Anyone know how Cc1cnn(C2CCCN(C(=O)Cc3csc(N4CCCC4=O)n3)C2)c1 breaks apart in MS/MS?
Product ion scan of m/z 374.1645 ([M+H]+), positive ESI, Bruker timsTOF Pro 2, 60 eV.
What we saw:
- Large [30-100%]: 84.082 [C5H10N+]; 153.049 [C7H9N2S+]; 181.044 [C8H9N2OS+]; 209.039
- Medium [5-30%]: 70.996; 98.990; 108.069 [C6H8N2+]; 109.076 [C6H9N2+]; 113.017 [C4H5N2S+]; 119.061 [C7H7N2+]; 120.069 [C7H8N2+]; 121.076 [C7H9N2+]; 137.072; 141.012 [C5H5N2OS+]; 148.064; 153.012 [C6H5N2OS+]; 163.033 [C8H7N2S+]; 191.029 [C9H7N2OS+]
- Small [0-5%]: 125.018 [C5H5N2S+]; 136.022 [C7H6NS+]
CCS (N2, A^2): 186.6
